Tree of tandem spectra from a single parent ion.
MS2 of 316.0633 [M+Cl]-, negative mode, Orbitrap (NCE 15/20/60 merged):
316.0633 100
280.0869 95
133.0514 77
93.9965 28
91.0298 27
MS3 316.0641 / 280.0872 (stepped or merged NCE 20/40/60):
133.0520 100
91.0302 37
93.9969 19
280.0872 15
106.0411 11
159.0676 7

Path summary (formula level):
C11H15ClN5O2S-, minus ClH gives C11H14N5O2S-
{"formula": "C11H15N5O2S", "smiles": "O=S(C)(=O)NC1CC(Nc2ncnc3[nH]ccc23)C1"}
